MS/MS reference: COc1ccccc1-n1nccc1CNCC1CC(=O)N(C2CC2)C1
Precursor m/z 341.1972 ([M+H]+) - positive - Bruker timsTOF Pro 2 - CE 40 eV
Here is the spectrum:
m/z  intensity (%)
120.0451  8
132.0818  9
142.0651  8
146.0613  11
159.0926  30
160.0747  17
170.0609  11
187.0875  100
